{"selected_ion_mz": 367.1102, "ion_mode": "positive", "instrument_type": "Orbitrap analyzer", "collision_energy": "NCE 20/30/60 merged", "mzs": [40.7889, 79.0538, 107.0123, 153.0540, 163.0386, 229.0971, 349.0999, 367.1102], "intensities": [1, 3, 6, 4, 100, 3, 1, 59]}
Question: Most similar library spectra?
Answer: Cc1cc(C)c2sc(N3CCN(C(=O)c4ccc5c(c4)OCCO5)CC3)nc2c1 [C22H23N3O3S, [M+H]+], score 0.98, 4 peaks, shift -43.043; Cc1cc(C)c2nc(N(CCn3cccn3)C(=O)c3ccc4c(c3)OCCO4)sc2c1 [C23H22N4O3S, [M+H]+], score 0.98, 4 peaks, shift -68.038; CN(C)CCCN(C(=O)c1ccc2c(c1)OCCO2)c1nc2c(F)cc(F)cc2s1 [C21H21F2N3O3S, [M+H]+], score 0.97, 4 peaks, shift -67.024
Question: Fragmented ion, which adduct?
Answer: [M+H]+
Question: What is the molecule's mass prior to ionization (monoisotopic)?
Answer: 366.1038
Question: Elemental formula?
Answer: C20H18N2O3S
Question: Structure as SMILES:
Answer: Cc1ccc(-c2csc(NC(=O)c3ccc4c(c3)OCCO4)n2)c(C)c1
